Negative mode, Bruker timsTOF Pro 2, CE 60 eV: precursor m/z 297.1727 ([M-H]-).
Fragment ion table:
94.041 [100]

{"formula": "C17H22N4O", "precursor_ion": "C17H21N4O-", "rdbe": "9", "groups": "amide; benzene ring", "smiles": "Cc1cccc(C2(C(=O)NC(C)c3nc[nH]n3)CCCC2)c1"}
